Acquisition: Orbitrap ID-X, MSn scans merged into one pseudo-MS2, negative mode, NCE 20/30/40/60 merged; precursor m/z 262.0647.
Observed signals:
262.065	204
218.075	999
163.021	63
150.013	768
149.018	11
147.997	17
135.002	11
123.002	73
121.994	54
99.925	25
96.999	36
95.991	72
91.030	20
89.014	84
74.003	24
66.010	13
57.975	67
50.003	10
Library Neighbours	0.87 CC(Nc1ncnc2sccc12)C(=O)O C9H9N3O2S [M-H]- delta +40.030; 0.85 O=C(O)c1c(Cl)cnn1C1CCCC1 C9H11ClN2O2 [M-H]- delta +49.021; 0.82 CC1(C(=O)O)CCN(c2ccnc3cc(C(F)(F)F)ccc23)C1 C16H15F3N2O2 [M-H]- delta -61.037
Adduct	[M-H]-
Formula	C12H13N3O2S
Precursor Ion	C12H12N3O2S-
Fragments	218.075 C11H12N3S-, 163.021 C7H5N3S-, 150.013 C6H4N3S-
Smiles	O=C(O)C1CCCN(c2ncnc3sccc23)C1
